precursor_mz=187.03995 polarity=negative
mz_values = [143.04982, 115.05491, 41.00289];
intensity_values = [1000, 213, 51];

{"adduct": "[M-H]-", "candidate_formulas": "C9H10F2S (+0.5 ppm), C11H8O3 (-0.6 ppm), C6H9ClN4O (+3.9 ppm), C5H9N4O2P (+4.9 ppm)", "formula": "C11H8O3", "fragments": "143.04982 C10H7O-; 115.05491 C9H7-", "class": "Benzenoids > Naphthalenes > Naphthalenecarboxylic acids and derivatives", "smiles": "O=C(O)c1ccc2ccccc2c1O", "name": "1-Hydroxy-2-naphthoic acid", "instrument": "Orbitrap ID-X", "collision_energy": "NCE 60%"}
